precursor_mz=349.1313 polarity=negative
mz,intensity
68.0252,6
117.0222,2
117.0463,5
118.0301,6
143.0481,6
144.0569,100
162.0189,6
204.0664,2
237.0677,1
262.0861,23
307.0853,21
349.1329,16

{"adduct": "[M-H]-", "candidate_formulas": "C19H18N4O3 (+2.0 ppm), C17H23N2O4P (-2.8 ppm), C11H22N6O5S (+3.8 ppm); 74 CHNOPSFCl formulas within 10 ppm", "formula": "C19H18N4O3", "fragments": "307.0853 C16H11N4O3-, 162.0189 C8H4NO3-, 144.0569 C8H6N3-, 118.0301 C7H4NO-, 68.0252 C2H2N3-", "neutral_losses": "C3H6 (propene) to 307.0853", "rdbe": "13", "smiles": "CCCOC(=O)c1ccc(NC(=O)c2ccc(-n3cncn3)cc2)cc1", "instrument": "Bruker timsTOF Pro 2", "collision_energy": "40 eV", "ccs": "194.7"}
